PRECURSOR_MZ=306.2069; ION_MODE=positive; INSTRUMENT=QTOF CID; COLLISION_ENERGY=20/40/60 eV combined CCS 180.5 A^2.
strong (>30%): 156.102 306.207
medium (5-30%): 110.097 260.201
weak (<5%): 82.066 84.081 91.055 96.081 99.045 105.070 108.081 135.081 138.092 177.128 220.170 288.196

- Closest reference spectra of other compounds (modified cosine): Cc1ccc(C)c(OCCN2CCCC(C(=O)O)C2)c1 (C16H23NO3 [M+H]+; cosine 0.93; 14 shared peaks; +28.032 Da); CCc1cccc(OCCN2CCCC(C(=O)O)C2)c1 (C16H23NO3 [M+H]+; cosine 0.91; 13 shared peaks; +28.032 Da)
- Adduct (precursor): [M+H]+
- Which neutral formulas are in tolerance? C11H27N7OS (-0.5 ppm), C18H27NO3 (+1.7 ppm), C13H28ClN5O (+4.5 ppm), C16H24FN5 (-6.4 ppm), C15H31NO3S (-9.3 ppm); 10 CHNOPSFCl formulas within 10 ppm
- Formula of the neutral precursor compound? C18H27NO3
- What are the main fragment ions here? 260.201 C17H26NO+; 156.102 C8H14NO2+; 110.097 C7H12N+
- Any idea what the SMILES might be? Cc1cc(OCCN2CCCC(C(=O)O)C2)ccc1C(C)C
